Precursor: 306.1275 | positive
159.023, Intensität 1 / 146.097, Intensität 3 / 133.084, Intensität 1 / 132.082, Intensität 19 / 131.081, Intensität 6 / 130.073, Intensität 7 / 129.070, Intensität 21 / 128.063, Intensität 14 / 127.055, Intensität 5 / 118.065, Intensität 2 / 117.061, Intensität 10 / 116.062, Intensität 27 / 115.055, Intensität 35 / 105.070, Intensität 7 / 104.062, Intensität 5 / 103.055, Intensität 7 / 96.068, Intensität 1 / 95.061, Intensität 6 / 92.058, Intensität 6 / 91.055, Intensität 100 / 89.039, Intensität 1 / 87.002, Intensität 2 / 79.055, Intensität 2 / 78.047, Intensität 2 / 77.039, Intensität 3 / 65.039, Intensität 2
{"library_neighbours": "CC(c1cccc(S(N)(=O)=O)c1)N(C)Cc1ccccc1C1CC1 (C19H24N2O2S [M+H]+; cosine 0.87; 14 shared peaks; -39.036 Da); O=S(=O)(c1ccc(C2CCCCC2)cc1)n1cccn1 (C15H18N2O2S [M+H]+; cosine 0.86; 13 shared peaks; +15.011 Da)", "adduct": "[M+H]+", "candidate_formulas": "C7H21ClFN7OS (+0.5 ppm), C15H19N3O2S (+1.4 ppm), C8H19F3N5O2P (-8.6 ppm); 39 CHNOPSFCl formulas within 10 ppm", "formula": "C15H19N3O2S", "fragments": "116.062 C9H8+, 115.055 C9H7+, 91.055 C7H7+", "diagnostic_ions": "91.055 = benzyl/tropylium, 77.039 = phenyl", "smiles": "CCn1cnc(S(=O)(=O)N2CCc3ccccc3C2C)c1", "instrument": "Bruker timsTOF Pro 2", "collision_energy": "60 eV", "ccs": "167.6"}
